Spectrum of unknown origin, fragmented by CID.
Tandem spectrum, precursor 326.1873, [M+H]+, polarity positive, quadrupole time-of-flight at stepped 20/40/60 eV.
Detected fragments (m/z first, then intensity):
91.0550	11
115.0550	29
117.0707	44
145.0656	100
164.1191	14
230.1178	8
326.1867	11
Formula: C19H23N3O2
Smiles: CCn1cc(C2OCCC2NC(=O)c2cccc3c2CCC3)cn1
Name: N-[(2R,3S)-2-(1-ethyl-1H-pyrazol-4-yl)oxolan-3-yl]-2,3-dihydro-1H-indene-4-carboxamide
